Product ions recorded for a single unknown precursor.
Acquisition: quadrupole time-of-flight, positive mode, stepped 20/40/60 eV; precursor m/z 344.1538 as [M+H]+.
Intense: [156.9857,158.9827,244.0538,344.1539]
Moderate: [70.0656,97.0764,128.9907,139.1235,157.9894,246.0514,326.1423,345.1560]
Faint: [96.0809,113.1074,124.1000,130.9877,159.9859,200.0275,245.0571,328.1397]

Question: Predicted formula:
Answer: C16H23ClFN3O2
Question: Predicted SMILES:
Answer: CN1CCN(CC(O)CN(C)C(=O)c2cccc(F)c2Cl)CC1
